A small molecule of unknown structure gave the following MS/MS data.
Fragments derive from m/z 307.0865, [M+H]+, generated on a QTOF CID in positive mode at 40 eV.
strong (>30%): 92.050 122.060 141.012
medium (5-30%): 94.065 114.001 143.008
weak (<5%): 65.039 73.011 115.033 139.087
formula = C13H14N4O3S
smiles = COc1ncccc1CNC(=O)C(=O)Nc1nc(C)cs1
